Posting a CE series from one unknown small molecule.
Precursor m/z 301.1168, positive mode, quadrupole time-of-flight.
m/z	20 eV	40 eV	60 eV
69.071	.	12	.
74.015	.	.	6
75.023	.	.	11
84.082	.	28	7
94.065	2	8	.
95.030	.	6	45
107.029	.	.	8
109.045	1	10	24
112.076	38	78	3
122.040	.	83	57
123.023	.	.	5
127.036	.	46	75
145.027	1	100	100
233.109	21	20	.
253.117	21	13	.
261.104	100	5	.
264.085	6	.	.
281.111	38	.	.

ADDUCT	[M+H]+
FRAGMENTS	281.111 C14H15F2N2O2+; 261.104 C14H14FN2O2+; 233.109 C13H14FN2O+; 112.076 C6H10NO+; 109.045 C7H6F+; 84.082 C5H10N+; 75.023 C6H3+; 69.071 C5H9+
FORMULA	C14H15F3N2O2
SMILES	NC(=O)C1CCCN(C(=O)C(F)(F)c2ccc(F)cc2)C1
NAME	1-[2,2-difluoro-2-(4-fluorophenyl)acetyl]piperidine-3-carboxamide
